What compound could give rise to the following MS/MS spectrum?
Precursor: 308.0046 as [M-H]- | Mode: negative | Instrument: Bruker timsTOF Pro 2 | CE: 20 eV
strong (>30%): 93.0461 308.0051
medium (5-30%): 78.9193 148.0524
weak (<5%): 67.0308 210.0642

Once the [M-H]- adduct is accounted for, M = 308.0046 + 1.0073 = 309.0119 Da.
Elemental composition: C12H12BrN3O2, +1.9 ppm, RDBE 8.
Main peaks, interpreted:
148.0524 C7H6N3O-, loss of C5H5BrO
93.0461 C5H5N2-, loss of C7H6BrNO2
78.9193 Br-, loss of C12H11N3O2; bromide
Fragments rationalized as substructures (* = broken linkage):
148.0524 *C(=O)NCCc1ccnnc1
93.0461 *Cc1ccnnc1
It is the C12H12BrN3O2 compound drawn as Cc1cc(Br)oc1C(=O)NCCc1ccnnc1.
